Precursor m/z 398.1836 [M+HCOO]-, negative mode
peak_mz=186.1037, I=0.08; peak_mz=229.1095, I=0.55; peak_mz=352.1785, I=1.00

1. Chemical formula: C19H23N5O2
2. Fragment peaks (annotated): 352.1785 C19H22N5O2-, 229.1095 C12H13N4O-, 186.1037 C11H12N3-
3. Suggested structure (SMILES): Cc1ccc(-n2cc(NC(=O)NC3CC(=O)N(C4CC4)C3)cn2)c(C)c1
4. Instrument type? Bruker timsTOF Pro 2
5. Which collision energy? 20 eV
6. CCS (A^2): 210.1
